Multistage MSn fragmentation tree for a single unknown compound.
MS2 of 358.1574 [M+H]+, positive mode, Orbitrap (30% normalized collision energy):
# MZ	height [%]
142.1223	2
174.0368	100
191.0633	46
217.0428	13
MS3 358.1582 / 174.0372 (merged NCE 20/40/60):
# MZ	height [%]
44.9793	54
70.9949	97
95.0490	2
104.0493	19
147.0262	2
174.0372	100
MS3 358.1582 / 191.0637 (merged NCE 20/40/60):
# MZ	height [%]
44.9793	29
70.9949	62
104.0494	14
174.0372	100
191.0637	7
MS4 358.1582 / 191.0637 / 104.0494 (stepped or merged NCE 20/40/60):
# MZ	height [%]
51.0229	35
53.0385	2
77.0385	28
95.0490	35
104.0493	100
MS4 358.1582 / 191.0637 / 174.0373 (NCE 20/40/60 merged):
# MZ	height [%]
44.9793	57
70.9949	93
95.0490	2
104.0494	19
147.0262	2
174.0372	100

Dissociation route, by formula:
C19H24N3O2S+, minus C9H16N2O2 gives C10H8NS+
C19H24N3O2S+, minus C9H13NO2 gives C10H11N2S+, minus C3H5NS gives C7H6N+
C19H24N3O2S+, minus C9H13NO2 gives C10H11N2S+, minus H3N gives C10H8NS+
Based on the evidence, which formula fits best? C19H23N3O2S. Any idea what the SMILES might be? O=C(NCc1csc(-c2ccccc2)n1)NC1CCCC2OCCC12.
